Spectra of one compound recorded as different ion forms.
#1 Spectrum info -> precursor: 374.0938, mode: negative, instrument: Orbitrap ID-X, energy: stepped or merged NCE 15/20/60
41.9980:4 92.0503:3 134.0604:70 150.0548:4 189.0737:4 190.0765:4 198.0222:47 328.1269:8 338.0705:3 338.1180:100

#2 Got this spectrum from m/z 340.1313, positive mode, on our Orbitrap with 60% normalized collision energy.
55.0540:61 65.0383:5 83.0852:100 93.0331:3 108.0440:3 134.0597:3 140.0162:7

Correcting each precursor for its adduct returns 339.1244 from 374.0938 as [M+Cl]-, 339.1240 from 340.1313 as [M+H]+.
MolecularFormula:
C15H21N3O4S
Fragment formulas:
from the [M+H]+ precursor, 140.0162 C6H6NOS+; 134.0597 C8H8NO+; 83.0852 C6H11+; 65.0383 C5H5+; 55.0540 C4H7+
Structure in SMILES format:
CC(=O)Nc1ccc(S(=O)(=O)NNC(=O)C2CCCCC2)cc1
